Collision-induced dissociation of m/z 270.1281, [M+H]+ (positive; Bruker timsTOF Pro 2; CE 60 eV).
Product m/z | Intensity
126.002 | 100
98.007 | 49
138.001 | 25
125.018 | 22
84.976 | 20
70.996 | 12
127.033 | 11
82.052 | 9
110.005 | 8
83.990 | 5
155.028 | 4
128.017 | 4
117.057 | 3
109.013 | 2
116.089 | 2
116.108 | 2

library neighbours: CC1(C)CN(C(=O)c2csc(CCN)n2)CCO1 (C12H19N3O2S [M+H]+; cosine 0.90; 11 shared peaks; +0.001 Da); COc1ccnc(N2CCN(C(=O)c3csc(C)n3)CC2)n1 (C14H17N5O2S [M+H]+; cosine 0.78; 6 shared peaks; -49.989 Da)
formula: C12H19N3O2S
smiles: CCC1COCCN1C(=O)c1csc(CCN)n1
name: 2-[4-(3-ethylmorpholine-4-carbonyl)-1,3-thiazol-2-yl]ethan-1-amine
